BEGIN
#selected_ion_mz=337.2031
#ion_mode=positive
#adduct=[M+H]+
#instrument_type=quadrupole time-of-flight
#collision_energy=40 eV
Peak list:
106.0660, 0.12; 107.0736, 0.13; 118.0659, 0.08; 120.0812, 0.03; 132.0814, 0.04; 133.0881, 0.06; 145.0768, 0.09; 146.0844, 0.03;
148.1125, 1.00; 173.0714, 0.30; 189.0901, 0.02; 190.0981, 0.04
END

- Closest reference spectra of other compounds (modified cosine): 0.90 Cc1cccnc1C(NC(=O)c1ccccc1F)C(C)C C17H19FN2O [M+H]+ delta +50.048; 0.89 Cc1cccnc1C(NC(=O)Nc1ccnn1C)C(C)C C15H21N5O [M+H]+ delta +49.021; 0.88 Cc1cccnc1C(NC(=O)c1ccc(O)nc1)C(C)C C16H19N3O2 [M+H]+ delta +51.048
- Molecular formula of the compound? C20H24N4O
- For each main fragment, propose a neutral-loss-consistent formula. 173.0714 C10H9N2O+, 148.1125 C10H14N+, 145.0768 C9H9N2+, 133.0881 C9H11N+, 132.0814 C9H10N+, 118.0659 C8H8N+, 107.0736 C7H9N+, 106.0660 C7H8N+
- Molecule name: 9-methyl-2-({[2-methyl-1-(3-methylpyridin-2-yl)propyl]amino}methyl)-4H-pyrido[1,2-a]pyrimidin-4-one
- Structure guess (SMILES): Cc1cccnc1C(NCc1cc(=O)n2cccc(C)c2n1)C(C)C
